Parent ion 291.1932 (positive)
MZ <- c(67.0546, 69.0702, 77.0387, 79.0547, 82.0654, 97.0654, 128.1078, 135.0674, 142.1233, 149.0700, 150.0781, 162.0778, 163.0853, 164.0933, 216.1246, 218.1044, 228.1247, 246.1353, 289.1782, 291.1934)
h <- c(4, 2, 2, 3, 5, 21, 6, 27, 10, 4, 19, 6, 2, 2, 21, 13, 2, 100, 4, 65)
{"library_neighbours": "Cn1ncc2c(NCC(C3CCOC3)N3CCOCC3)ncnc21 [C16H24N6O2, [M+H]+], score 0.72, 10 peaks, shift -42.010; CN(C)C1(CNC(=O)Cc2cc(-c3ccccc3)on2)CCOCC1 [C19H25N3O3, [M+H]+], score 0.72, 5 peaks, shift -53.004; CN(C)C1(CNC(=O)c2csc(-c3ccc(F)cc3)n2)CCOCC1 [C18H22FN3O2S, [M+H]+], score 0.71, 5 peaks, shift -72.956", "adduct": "[M+H]+", "formula": "C14H22N6O", "fragments": "246.1353 C12H16N5O+; 216.1246 C11H14N5+; 135.0674 C6H7N4+", "smiles": "Cc1nnc2ccc(NCC3(N(C)C)CCOCC3)nn12", "name": "N-{[4-(dimethylamino)oxan-4-yl]methyl}-3-methyl-[1,2,4]triazolo[4,3-b]pyridazin-6-amine", "instrument": "Bruker timsTOF Pro 2", "collision_energy": "stepped 20/40/60 eV", "ccs": "174.6"}
